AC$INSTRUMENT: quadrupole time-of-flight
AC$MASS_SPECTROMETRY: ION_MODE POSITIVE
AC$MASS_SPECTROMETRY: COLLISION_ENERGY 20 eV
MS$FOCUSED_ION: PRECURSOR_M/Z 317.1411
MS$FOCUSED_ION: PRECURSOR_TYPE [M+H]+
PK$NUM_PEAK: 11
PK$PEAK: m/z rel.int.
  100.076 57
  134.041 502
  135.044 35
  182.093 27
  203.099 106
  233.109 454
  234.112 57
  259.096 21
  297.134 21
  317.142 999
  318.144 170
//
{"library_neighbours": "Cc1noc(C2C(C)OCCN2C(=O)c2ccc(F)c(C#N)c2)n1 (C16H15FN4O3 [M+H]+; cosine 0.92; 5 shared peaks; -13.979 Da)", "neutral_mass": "316.1336", "candidate_formulas": "C10H25ClN4O3S (+0.7 ppm), C16H17FN4O2 (+0.9 ppm), C12H22F2O7 (+1.5 ppm), C14H16F4N4 (+8.6 ppm), C13H21FN4O2S (-9.8 ppm); 47 CHNOPSFCl formulas within 10 ppm", "formula": "C16H17FN4O2", "diagnostic_ions": "100.076 = methylene-morpholinium", "groups": "tertiary amine, nitrile, benzene ring, morpholine, aryl fluoride", "smiles": "Cc1noc(C2CN(Cc3ccc(F)c(C#N)c3)CC(C)O2)n1"}
